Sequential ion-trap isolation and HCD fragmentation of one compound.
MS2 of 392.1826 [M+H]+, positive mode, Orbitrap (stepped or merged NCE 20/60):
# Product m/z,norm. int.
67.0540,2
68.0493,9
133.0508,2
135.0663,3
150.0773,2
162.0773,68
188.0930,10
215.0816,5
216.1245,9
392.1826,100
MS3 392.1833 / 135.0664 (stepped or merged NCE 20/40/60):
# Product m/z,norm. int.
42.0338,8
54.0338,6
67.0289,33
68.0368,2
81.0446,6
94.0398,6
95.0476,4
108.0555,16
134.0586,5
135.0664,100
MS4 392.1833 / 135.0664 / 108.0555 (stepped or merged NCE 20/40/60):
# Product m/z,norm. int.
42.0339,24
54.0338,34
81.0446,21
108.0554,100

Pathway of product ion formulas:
C20H22N7O2+, minus C14H15N3O2 gives C6H7N4+, minus CHN gives C5H6N3+
1. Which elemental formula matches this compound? C20H21N7O2
2. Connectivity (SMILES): C1CN(c2ncnc3ncn(C)c23)CCC1N1CC(=O)N(c2ccccc2)C1=O
